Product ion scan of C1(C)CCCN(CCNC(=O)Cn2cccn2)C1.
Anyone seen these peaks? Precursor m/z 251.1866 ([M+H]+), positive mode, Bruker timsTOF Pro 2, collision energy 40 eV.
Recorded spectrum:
# M/Z;I(rel);Ion
152.0824;49;C7H10N3O+
126.1280;11;C8H16N+
108.0561;5;C5H6N3+
100.1120;9;C6H14N+
81.0448;100;C4H5N2+
72.0444;28;C3H6NO+
